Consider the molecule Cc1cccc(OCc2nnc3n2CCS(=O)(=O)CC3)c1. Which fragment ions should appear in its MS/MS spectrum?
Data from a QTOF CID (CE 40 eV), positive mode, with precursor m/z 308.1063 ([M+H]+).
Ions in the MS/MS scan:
201.0574 | 65
136.0874 | 999 C7H10N3+
124.0513 | 75 C5H6N3O+
122.0716 | 75 C6H8N3+
108.0561 | 44 C5H6N3+
96.0566 | 30 C4H6N3+
95.0612 | 37
CCS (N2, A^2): 174.1
